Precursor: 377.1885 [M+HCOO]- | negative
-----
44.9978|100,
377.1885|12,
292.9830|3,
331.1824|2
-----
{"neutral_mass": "332.1900", "candidate_formulas": "C11H27ClF2N6O (0.0 ppm), C20H29O2P (-0.7 ppm), C19H25FN2O2 (+0.9 ppm), C14H26ClFN6 (+3.5 ppm), C14H25F5N2O (+4.8 ppm); 16 CHNOPSFCl formulas within 5 ppm", "formula": "C19H25FN2O2", "smiles": "O=C(NC1CCc2c(F)cccc21)NC1CCCC12CCOCC2", "instrument": "Orbitrap ID-X", "collision_energy": "NCE 15"}
